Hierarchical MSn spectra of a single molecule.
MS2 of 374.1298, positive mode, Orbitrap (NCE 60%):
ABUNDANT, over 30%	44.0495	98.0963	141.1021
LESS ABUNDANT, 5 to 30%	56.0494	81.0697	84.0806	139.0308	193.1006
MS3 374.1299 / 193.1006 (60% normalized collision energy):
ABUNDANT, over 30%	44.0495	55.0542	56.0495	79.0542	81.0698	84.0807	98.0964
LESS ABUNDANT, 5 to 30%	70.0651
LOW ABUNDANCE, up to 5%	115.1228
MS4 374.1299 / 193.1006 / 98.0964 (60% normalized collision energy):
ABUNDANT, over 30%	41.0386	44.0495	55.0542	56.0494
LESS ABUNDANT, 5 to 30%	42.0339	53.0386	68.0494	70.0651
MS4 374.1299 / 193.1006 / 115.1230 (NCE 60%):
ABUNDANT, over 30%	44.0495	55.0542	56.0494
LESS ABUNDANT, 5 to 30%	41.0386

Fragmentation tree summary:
C16H25ClN3O3S+, minus C9H8ClNO gives C7H17N2O2S+, minus CH5NO2S gives C6H12N+
C16H25ClN3O3S+, minus C9H8ClNO gives C7H17N2O2S+, minus CH2O2S gives C6H15N2+
What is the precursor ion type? [M+H]+. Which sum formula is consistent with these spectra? C16H24ClN3O3S. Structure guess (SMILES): c1cc(Cl)ccc1CCNC(=O)N1CCCCC1CNS(C)(=O)=O.
